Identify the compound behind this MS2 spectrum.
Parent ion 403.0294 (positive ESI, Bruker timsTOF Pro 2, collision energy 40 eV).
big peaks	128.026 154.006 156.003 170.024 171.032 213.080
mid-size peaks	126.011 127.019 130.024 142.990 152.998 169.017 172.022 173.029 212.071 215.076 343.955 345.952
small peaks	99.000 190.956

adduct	[M+H]+
formula	C16H16Cl2N2O4S
smiles	CC(C)NC(=O)c1ccc(Cl)c(NS(=O)(=O)c2cccc(Cl)c2O)c1
